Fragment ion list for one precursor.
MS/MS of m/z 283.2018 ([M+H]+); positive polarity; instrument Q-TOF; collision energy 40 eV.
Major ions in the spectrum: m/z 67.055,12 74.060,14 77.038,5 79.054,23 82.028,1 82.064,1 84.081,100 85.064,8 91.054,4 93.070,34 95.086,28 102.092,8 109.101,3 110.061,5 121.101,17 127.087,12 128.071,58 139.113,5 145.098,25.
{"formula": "C15H26N2O3", "groups": "alcohol, urea, piperidine", "smiles": "O=C(NC1CCOC2(CCCC2)C1)N1CCCC(O)C1"}
